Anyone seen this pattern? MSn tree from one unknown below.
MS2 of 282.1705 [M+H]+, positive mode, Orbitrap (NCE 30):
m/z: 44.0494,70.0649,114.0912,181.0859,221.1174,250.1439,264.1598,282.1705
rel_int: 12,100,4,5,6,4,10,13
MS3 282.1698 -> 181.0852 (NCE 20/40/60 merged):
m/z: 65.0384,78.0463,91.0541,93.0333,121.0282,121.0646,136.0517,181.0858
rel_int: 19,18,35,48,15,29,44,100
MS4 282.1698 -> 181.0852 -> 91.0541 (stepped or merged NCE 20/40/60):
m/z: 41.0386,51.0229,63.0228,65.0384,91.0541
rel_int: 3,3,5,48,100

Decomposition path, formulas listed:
C15H24NO4+ -(C5H11NO)-> C10H13O3+ -(C3H6O3)-> C7H7+
Formula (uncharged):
C15H23NO4
In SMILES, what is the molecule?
COc1cc(OC)c(C2CCN(C)CC2O)c(OC)c1
